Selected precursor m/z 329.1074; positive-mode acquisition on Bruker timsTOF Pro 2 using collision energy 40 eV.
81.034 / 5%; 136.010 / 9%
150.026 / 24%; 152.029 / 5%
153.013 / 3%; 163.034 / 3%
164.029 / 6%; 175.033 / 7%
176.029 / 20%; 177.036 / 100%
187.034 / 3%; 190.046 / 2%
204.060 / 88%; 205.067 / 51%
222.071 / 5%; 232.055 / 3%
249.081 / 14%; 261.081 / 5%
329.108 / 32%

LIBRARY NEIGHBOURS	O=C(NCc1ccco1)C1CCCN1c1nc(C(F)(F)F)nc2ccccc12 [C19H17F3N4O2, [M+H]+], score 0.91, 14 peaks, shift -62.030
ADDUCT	[M+H]+
FORMULA	C16H16N4O2S
FRAGMENTS	249.081 C11H13N4OS+; 204.060 C10H10N3S+; 176.029 C8H6N3S+; 175.033 C9H7N2S+; 136.010 C6H4N2S+
SMILES	c1csc2c(N3CCCC3C(=O)NCc3ccco3)ncnc12
